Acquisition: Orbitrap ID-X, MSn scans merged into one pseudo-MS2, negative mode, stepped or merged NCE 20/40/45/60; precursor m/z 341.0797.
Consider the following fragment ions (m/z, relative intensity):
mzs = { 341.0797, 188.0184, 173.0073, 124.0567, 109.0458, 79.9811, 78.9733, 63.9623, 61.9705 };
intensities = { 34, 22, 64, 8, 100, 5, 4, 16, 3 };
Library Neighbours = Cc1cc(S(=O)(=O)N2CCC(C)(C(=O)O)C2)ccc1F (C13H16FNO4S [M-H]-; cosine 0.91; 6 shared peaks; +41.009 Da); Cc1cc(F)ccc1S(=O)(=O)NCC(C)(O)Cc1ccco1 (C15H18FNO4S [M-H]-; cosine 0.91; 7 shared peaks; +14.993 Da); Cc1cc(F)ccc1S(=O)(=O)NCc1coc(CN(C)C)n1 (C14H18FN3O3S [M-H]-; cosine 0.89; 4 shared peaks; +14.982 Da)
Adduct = [M-H]-
Formula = C15H19FN2O2S2
Fragments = 188.0184 C7H7FNO2S-; 173.0073 C7H6FO2S-; 109.0458 C7H6F-; 79.9811 H2NO2S-; 63.9623 O2S-
Smiles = Cc1cc(S(=O)(=O)NCC(c2ccsc2)N(C)C)ccc1F
